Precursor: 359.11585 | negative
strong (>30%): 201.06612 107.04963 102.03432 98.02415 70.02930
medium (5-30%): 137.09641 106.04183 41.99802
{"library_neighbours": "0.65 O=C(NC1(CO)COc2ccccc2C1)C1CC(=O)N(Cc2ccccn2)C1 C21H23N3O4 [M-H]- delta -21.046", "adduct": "[M+Cl]-", "formula": "C19H20N2O3", "fragments": "107.04963 C7H7O-, 102.03432 C7H4N-, 98.02415 C4H4NO2-", "smiles": "COc1ccc(CC(C)(O)CNC(=O)c2cccc(C#N)c2)cc1", "instrument": "Orbitrap ID-X", "collision_energy": "60% (normalized)"}
